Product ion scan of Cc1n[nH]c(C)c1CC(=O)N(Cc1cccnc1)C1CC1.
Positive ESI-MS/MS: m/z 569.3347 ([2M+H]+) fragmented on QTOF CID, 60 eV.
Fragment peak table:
strong (>30%): 285.1723 [C16H21N4O+]
medium (5-30%): 149.1080 [C9H13N2+] 109.0768 [C6H9N2+] 137.0720 [C7H9N2O+] 92.0504 [C6H6N+]
weak (<5%): 148.0990 [C9H12N2+] 130.0652 [C9H8N+] 68.0483 [C4H6N+]
CCS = 231.2
